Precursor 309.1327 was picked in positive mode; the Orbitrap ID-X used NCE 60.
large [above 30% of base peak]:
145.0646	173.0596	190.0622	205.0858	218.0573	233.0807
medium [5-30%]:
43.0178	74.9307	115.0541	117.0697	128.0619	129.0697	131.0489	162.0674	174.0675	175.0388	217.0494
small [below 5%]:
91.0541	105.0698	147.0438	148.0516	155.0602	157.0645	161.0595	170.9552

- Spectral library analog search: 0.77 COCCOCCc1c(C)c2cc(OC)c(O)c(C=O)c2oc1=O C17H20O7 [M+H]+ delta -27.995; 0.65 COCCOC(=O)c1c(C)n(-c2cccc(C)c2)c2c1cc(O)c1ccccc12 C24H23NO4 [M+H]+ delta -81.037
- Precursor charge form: [M+H]+
- What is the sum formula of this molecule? C16H20O6
- Structure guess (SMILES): COCCOCCc1c(C)c2cc(OC)c(O)cc2oc1=O
